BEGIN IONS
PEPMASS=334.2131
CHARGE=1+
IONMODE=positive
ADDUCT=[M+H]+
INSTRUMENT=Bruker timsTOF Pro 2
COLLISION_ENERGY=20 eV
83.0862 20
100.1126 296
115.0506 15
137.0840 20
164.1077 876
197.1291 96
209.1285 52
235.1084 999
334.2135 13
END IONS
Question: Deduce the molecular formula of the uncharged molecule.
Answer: C18H27N3O3
Question: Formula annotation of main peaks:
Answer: 235.1084 C12H15N2O3+, 209.1285 C11H17N2O2+, 197.1291 C10H17N2O2+, 164.1077 C10H14NO+, 100.1126 C6H14N+
Question: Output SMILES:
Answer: CCOc1ccccc1NC(C)C(=O)NC(=O)NC1CCCCC1
